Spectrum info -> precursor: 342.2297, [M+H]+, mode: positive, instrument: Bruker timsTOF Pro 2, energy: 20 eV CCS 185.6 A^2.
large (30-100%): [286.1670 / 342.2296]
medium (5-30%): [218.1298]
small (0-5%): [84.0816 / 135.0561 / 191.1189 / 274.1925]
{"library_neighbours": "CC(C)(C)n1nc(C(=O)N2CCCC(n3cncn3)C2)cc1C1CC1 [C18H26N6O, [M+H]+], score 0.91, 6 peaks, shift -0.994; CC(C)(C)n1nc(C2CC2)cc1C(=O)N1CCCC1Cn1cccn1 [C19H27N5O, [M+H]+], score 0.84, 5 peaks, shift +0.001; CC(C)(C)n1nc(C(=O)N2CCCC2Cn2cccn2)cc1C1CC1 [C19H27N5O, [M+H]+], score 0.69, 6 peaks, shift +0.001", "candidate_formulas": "C19H27N5O (+2.5 ppm), C18H32ClN3O (-2.8 ppm), C15H32FNO6 (+3.1 ppm), C13H29F2N5O3 (-4.2 ppm), C16H31N5OS (-7.4 ppm); 17 CHNOPSFCl formulas within 10 ppm", "formula": "C19H27N5O", "fragments": "286.1670 C15H20N5O+; 218.1298 C12H16N3O+", "smiles": "CC(C)(C)n1nc(C2CC2)cc1C(=O)N1CCCC(n2cccn2)C1", "name": "1-(1-tert-butyl-3-cyclopropyl-1H-pyrazole-5-carbonyl)-3-(1H-pyrazol-1-yl)piperidine"}
